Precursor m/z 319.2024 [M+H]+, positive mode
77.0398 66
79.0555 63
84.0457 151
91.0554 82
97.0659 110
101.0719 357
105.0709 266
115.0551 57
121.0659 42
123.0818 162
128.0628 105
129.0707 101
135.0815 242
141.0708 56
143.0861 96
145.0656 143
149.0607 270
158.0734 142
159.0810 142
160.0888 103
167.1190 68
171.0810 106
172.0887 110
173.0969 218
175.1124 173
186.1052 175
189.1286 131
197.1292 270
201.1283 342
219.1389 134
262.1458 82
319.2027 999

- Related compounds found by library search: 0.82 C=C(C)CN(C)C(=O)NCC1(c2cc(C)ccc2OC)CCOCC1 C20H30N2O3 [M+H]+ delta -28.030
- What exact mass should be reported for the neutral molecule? 318.1943
- what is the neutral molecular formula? C18H26N2O3
- Proposed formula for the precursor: C18H27N2O3+
- Determine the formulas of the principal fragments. 201.1283 C14H17O+; 197.1292 C10H17N2O2+; 186.1052 C13H14O+; 175.1124 C12H15O+; 173.0969 C12H13O+; 135.0815 C9H11O+; 105.0709 C8H9+; 101.0719 C4H9N2O+
- Which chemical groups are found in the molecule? methoxy, urea, benzene ring
- Suggested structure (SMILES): COc1ccc(C)cc1C1(CNC(=O)N2CCC2)CCOCC1
- Exam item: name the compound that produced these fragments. N-{[4-(2-methoxy-5-methylphenyl)oxan-4-yl]methyl}azetidine-1-carboxamide
- Instrument: Bruker timsTOF Pro 2
- Collision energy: stepped 20/40/60 eV
- CCS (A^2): 175.0
